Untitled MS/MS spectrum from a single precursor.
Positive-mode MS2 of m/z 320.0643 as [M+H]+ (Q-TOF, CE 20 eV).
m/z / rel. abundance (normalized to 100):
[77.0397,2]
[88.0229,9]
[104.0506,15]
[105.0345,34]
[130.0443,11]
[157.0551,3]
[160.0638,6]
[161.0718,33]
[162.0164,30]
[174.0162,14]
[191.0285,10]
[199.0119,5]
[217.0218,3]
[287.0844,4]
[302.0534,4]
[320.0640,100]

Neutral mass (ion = [M+H]+): 320.0643 - 1.0073 = 319.0570 Da.
Taking C13H13N5OS2 from the 76 candidates at 10 ppm (+2.7 ppm error, RDBE 10).
Product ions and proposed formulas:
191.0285 C9H7N2OS+, loss of C4H7N3S
174.0162 C5H8N3S2+, loss of C8H6N2O
162.0164 C4H8N3S2+, loss of C9H6N2O
161.0718 C9H9N2O+, loss of C4H5N3S2
130.0443 C4H8N3S+, loss of C9H6N2OS
Structural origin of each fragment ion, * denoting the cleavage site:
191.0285 *SCc1noc(-c2ccccc2)n1
174.0162 *CSc1nnc(NCC)s1
162.0164 *Sc1nnc(NCC)s1
161.0718 *Cc1noc(-c2ccccc2)n1
Taken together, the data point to CCNc1nnc(SCc2noc(-c3ccccc3)n2)s1 (C13H13N5OS2).
